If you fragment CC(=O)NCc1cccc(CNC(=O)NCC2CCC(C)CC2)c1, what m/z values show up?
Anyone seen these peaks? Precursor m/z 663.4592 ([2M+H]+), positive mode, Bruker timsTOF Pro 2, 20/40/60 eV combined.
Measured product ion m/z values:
dominant [>30%] | 332.234 [C19H30N3O2+]	162.092 [C10H12NO+]	179.119 [C10H15N2O+]
intermediate [5-30%] | 128.144 [C8H18N+]	120.081 [C8H10N+]
minor [<5%] | 663.459	111.117 [C8H15+]	126.128 [C8H16N+]	273.196 [C17H25N2O+]
CCS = 259.9
